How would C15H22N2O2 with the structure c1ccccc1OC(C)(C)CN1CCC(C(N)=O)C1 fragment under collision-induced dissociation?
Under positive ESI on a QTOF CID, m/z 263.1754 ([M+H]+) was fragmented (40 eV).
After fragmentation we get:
<m_z>70.066 82.066 84.081 95.086 110.097 122.097 123.104 124.113 152.108 154.111 169.134</m_z>
<i>58 46 102 47 55 91 91 999 220 42 189</i>
